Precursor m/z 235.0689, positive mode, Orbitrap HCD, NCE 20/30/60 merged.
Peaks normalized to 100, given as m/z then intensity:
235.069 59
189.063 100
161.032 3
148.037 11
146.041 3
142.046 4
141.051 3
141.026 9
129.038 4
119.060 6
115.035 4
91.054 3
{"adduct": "[M+H]+", "neutral_losses": "CH2O2 (formic acid (or H2O + CO)) to 189.063", "formula": "C9H9F3N2O2", "smiles": "O=C(O)Cn1nc(C(F)(F)F)c2c1CCC2"}
